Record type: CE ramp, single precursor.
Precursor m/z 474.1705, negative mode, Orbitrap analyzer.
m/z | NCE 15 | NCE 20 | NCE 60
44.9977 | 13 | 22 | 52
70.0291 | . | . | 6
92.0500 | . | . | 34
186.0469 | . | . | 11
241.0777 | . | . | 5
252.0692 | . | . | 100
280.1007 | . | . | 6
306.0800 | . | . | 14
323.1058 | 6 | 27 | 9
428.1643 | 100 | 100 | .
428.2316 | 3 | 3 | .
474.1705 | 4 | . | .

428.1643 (C23H19FN7O-) is most intense at low collision energy but is overtaken by 252.0692 (C13H7FN5-) at high collision energy.
{"adduct": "[M+HCOO]-", "fragments": "428.1643 C23H19FN7O-; 323.1058 C16H12FN6O-; 306.0800 C16H9FN5O-; 252.0692 C13H7FN5-; 92.0500 C6H6N-", "formula": "C23H20FN7O", "smiles": "O=C(CCc1nnc2c3cc(-c4ccc(F)cc4)nn3ccn12)NCCc1cccnc1", "name": "3-[9-(4-FLUOROPHENYL)PYRAZOLO[1,5-A][1,2,4]TRIAZOLO[3,4-C]PYRAZIN-3-YL]-N-[2-(3-PYRIDINYL)ETHYL]PROPANAMIDE"}
